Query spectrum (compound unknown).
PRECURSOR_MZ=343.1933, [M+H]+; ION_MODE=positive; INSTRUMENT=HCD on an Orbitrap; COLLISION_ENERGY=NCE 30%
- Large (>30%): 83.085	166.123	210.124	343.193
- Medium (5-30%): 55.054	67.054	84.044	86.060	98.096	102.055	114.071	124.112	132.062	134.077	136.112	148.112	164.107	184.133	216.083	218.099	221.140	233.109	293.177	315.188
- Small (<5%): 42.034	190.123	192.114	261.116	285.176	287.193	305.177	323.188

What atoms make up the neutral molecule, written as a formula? C16H24F2N4O2
Substructures: amide; alcohol; piperidine
Structure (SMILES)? C1(F)(F)CCN(C(=O)c2nnn(CC3CCCC3)c2C)CC1CO
